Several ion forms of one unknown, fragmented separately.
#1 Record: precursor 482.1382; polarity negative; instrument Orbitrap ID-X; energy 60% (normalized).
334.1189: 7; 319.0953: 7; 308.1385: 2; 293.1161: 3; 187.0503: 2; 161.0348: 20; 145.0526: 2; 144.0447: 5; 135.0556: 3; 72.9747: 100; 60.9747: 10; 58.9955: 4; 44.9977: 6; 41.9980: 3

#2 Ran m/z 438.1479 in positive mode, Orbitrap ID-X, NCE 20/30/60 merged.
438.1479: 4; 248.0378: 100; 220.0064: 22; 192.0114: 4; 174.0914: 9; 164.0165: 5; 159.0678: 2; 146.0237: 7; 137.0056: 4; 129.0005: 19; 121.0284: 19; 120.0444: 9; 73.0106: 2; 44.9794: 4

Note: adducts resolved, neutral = 437.1400 from 482.1382 as [M+HCOO]-; 437.1406 from 438.1479 as [M+H]+.
Top-ranked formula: C23H23N3O4S. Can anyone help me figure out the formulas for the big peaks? from the [M+HCOO]- precursor, 334.1189 C19H16N3O3-, 72.9747 C2HOS-, 58.9955 C2H3S-. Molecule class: Benzenoids / Benzene and substituted derivatives. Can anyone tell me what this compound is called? N-(4-{[2-(5-METHOXY-1H-INDOL-3-YL)ETHYL]CARBAMOYL}PHENYL)-5,6-DIHYDRO-1,4-OXATHIINE-2-CARBOXAMIDE. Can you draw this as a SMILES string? COc1ccc2[nH]cc(CCNC(=O)c3ccc(NC(=O)C4=CSCCO4)cc3)c2c1.
